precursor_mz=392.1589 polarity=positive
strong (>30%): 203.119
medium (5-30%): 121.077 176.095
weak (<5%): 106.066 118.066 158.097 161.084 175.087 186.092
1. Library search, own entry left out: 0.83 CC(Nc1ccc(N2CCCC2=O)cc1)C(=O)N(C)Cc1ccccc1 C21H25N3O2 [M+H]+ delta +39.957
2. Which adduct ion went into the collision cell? [M+H]+
3. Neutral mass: 391.1508
4. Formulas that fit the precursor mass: C15H18FN9O3 (-0.1 ppm), C20H20F3N3O2 (+2.2 ppm), C14H23ClFN7O3 (-4.8 ppm), C17H27ClFN3O2S (+5.0 ppm); 112 CHNOPSFCl formulas within 10 ppm
5. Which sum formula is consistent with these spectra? C20H20F3N3O2
6. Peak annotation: 176.095 C10H12N2O+; 121.077 C7H9N2+
7. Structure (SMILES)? CC(Nc1ccc(N2CCCC2=O)cc1)C(=O)Nc1ccccc1C(F)(F)F
8. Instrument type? Bruker timsTOF Pro 2
9. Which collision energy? 40 eV
10. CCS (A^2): 196.2
